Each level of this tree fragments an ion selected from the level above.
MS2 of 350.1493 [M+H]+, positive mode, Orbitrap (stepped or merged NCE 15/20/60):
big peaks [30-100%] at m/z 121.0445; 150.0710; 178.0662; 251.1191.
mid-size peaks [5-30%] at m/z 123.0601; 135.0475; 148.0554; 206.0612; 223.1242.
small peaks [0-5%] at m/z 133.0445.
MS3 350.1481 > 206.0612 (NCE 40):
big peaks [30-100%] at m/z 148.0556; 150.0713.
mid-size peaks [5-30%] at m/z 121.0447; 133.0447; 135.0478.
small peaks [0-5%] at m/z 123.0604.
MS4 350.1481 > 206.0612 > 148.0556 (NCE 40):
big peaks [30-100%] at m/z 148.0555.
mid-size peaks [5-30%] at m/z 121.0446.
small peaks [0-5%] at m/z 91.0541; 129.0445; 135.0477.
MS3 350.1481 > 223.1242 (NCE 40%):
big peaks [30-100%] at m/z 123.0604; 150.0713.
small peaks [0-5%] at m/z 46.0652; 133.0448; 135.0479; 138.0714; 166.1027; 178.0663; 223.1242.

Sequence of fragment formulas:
C15H20F4N3O2+ -(C4H11F3N2)-> C11H9FNO2+ -(C2H2O2)-> C9H7FN+
C15H20F4N3O2+ -(C3H4F3NO)-> C12H16FN2O+
Which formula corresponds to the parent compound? C15H19F4N3O2. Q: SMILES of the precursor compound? c1(C(NCC(F)(F)F)C(=O)NCC(=O)NCC)ccc(F)cc1C.
